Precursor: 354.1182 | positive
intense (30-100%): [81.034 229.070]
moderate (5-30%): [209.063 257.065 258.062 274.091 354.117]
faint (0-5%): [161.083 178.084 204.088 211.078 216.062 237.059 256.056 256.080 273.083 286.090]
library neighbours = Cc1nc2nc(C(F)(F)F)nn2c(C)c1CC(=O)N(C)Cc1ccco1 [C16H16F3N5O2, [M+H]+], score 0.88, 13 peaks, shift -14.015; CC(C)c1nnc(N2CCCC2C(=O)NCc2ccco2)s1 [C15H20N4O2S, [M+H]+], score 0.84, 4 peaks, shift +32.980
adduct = [M+H]+
neutral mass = 353.1100
formula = C15H14F3N5O2
smiles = Cc1nc2nc(C(F)(F)F)nn2c(C)c1CC(=O)NCc1ccco1
name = 2-[5,7-dimethyl-2-(trifluoromethyl)-[1,2,4]triazolo[1,5-a]pyrimidin-6-yl]-N-[(furan-2-yl)methyl]acetamide
instrument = Bruker timsTOF Pro 2
collision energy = 40 eV
ccs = 180.8
